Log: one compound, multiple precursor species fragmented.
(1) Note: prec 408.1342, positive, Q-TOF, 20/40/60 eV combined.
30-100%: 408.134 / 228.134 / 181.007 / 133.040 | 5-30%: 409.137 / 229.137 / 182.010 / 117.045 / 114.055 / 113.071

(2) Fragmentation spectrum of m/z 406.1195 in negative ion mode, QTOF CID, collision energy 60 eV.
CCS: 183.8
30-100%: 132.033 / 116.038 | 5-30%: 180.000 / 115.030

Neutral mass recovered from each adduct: 407.1269 from 408.1342 as [M+H]+, 407.1268 from 406.1195 as [M-H]-.
{"formula": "C17H21N5O5S", "fragments": "from the [M+H]+ precursor, 228.134 C10H18N3O3+, 181.007 C7H5N2O2S+, 133.040 C7H5N2O+, 117.045 C7H5N2+, 113.071 C5H9N2O+", "smiles": "c12ncccc1c(S(=O)(=O)N1CCN(C(=O)C(=O)N3CCOCC3)CC1)c[nH]2", "name": "1-(morpholin-4-yl)-2-(4-{1H-pyrrolo[2,3-b]pyridine-3-sulfonyl}piperazin-1-yl)ethane-1,2-dione"}
